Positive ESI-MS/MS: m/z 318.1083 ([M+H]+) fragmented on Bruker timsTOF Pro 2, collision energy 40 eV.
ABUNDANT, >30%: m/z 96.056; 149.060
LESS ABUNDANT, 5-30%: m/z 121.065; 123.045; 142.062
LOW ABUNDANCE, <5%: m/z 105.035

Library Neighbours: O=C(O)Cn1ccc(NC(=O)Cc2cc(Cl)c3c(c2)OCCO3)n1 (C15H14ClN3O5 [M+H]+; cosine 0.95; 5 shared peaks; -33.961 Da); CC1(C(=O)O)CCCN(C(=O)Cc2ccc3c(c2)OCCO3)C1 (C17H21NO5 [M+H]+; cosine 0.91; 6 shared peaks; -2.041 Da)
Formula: C15H15N3O5
Fragments: 149.060 C9H9O2+, 123.045 C7H7O2+, 96.056 C4H6N3+
Smiles: O=C(O)Cn1ccc(NC(=O)Cc2ccc3c(c2)OCCO3)n1
Name: 2-{3-[2-(2,3-dihydro-1,4-benzodioxin-6-yl)acetamido]-1H-pyrazol-1-yl}acetic acid
